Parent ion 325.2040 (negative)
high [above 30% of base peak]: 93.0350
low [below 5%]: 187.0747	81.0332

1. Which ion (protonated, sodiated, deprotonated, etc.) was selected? [M-H]-
2. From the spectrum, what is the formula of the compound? C19H26N4O
3. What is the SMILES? C(NC1C2CCCC2C1(C)C)c1nc(COc2ccccc2)n[nH]1
4. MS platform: Bruker timsTOF Pro 2
5. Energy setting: 60 eV
6. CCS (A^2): 184.2
